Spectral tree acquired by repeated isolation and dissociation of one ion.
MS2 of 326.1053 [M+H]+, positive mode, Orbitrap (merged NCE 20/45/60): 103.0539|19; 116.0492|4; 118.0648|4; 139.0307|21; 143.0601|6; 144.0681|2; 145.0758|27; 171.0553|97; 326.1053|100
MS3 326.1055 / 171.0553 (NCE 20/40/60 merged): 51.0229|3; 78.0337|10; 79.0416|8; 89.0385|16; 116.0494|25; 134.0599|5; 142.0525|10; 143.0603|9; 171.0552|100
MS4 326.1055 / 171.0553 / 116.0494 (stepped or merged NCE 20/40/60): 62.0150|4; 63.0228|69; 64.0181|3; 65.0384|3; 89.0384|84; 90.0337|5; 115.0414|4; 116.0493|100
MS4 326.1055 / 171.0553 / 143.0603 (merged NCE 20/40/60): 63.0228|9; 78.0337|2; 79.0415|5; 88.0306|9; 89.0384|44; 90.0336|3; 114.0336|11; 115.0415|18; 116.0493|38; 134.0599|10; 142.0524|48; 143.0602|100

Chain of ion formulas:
C18H17ClN3O+, minus C8H10ClN gives C10H7N2O+, minus C2HNO gives C8H6N+
C18H17ClN3O+, minus C8H10ClN gives C10H7N2O+, minus CO gives C9H7N2+
- Composition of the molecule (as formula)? C18H16ClN3O
- Compound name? N-[2-(4-CHLOROPHENYL)ETHYL]-1-(PYRIDIN-3-YL)-1H-PYRROLE-2-CARBOXAMIDE
- Any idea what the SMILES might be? O=C(NCCc1ccc(Cl)cc1)c1cccn1-c1cccnc1
